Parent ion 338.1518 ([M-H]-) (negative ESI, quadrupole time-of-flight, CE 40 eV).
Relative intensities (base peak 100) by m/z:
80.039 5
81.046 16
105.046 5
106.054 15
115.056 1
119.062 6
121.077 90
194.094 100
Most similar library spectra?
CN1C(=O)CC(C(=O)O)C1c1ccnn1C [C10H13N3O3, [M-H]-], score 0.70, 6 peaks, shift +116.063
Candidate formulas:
C19H21N3O3 (+2.3 ppm), C13H23F2N3O5 (-4.4 ppm), C15H27ClFNO4 (-6.5 ppm); 44 CHNOPSFCl formulas within 10 ppm
Deduce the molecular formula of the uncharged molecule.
C19H21N3O3
2D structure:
Cn1cncc1C1CN(C(=O)C2CCc3ccccc32)CC1C(=O)O
